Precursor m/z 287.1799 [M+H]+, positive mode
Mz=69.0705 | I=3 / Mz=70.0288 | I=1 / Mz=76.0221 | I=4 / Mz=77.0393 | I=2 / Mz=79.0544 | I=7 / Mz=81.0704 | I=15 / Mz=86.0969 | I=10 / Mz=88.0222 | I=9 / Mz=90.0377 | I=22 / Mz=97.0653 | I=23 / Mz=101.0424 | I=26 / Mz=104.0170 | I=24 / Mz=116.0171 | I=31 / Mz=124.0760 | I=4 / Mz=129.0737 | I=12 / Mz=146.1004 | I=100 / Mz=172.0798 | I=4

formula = C14H26N2O2S
precursor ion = C14H27N2O2S+
fragments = 146.1004 C7H16NS+; 116.0171 C4H6NOS+; 101.0424 C5H9S+
smiles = CC(C)C1CN(C(=O)NCCC2CCCO2)CCS1
instrument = Bruker timsTOF Pro 2
collision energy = 40 eV
